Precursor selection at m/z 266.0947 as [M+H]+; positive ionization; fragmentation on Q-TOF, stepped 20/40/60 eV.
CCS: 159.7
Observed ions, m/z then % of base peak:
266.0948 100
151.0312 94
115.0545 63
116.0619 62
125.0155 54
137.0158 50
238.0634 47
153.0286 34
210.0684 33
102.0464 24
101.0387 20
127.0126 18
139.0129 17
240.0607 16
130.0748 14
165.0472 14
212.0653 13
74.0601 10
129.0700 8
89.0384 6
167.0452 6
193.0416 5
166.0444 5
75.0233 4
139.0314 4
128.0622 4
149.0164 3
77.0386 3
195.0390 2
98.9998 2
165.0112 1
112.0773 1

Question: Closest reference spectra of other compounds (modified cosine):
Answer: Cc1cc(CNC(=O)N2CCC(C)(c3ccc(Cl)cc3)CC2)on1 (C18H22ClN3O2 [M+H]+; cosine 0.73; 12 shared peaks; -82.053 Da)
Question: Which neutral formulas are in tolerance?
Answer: C7H16ClN7S (-0.8 ppm), C14H16ClNO2 (+1.8 ppm), C8H16F4NO2P (+7.3 ppm), C7H12F5N3O2 (+9.3 ppm); 23 CHNOPSFCl formulas within 10 ppm
Question: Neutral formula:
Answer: C14H16ClNO2
Question: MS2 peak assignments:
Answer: 151.0312 C9H8Cl+, 116.0619 C9H8+, 115.0545 C9H7+
Question: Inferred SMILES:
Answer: O=C(N1CC(O)C1)C1(c2ccc(Cl)cc2)CCC1
Question: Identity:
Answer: 1-[1-(4-chlorophenyl)cyclobutanecarbonyl]azetidin-3-ol
